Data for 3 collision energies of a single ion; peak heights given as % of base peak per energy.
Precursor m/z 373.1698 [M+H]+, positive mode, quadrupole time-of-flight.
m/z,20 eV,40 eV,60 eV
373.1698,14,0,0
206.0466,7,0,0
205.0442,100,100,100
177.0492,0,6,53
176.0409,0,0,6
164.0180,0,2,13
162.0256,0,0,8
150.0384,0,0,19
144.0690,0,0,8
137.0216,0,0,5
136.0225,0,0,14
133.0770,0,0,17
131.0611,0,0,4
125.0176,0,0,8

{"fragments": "205.0442 C10H9N2OS+, 177.0492 C9H9N2S+, 133.0770 C8H9N2+", "formula": "C19H24N4O2S", "smiles": "Cc1cc(C(=O)N2CCC3(CCN(C)C3=O)CC2)c(C)n1-c1nccs1"}
